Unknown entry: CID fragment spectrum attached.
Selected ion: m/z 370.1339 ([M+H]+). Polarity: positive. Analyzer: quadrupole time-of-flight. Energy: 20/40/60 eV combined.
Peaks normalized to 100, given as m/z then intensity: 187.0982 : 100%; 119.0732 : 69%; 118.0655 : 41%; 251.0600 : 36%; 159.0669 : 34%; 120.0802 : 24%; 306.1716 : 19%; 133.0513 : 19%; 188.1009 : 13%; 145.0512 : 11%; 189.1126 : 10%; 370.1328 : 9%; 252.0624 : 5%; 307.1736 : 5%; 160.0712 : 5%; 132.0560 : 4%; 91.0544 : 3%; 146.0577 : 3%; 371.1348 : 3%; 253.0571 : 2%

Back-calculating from [M+H]+, 370.1339 - 1.0073 yields a neutral mass of 369.1266 Da.
Elemental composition C18H19N5O2S (+1.8 ppm, RDBE 12), picked from 94 formulas within 10 ppm.
Which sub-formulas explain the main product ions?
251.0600 C10H11N4O2S+, loss of C8H9N
187.0982 C10H11N4+, loss of C8H9NO2S
159.0669 C8H7N4+, loss of C10H13NO2S
119.0732 C8H9N+, loss of C10H11N4O2S
118.0655 C8H8N+, loss of C10H12N4O2S
Explained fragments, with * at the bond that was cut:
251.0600 *S(=O)(=O)C1CCCN(c2ccc(C#N)nn2)C1
187.0982 *C1CCCN(c2ccc(C#N)nn2)C1
119.0732 *N1CCc2ccccc21
118.0655 *N1CCc2ccccc21
Hit: 6-[3-(2,3-dihydro-1H-indole-1-sulfonyl)piperidin-1-yl]pyridazine-3-carbonitrile, C18H19N5O2S, N#Cc1ccc(N2CCCC(S(=O)(=O)N3CCc4ccccc43)C2)nn1
